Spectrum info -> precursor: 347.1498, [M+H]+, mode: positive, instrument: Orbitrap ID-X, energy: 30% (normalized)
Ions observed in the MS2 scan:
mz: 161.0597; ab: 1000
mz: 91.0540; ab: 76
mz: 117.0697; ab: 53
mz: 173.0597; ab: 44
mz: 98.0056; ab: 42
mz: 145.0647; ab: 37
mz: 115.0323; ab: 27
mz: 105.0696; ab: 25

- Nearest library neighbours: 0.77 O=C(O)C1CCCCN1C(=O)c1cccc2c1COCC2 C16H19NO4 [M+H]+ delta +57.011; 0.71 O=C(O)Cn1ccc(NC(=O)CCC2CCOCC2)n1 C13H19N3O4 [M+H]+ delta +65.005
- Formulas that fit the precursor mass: C20H18N4O2 (-1.3 ppm), C11H24ClFN4O5 (+1.7 ppm), C14H23ClF4N2O (-2.8 ppm), C14H29Cl2FN2S (+3.7 ppm), C11H26N2O8S (+4.4 ppm); 38 CHNOPSFCl formulas within 5 ppm
- Identify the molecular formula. C20H18N4O2
- Parent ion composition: C20H19N4O2+
- Compound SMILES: c1ccccc1CCc1nnnn1Cc1cc(=O)oc2cc(C)ccc12
